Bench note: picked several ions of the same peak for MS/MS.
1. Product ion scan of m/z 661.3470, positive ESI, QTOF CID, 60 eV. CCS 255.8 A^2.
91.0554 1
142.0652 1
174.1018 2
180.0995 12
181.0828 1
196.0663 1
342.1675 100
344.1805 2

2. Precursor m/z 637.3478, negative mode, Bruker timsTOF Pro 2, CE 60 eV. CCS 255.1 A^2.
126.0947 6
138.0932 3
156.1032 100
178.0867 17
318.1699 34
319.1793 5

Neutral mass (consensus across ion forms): 319.1789 from 661.3470 as [2M+Na]+, 319.1775 from 637.3478 as [2M-H]-
Formula	C18H25NO4
Fragments	from the [2M+Na]+ precursor, 342.1675 C18H25NNaO4+; 180.0995 C8H15NNaO2+
Smiles	Cc1ccccc1C(CC(=O)O)NC(=O)CCC1CCOCC1
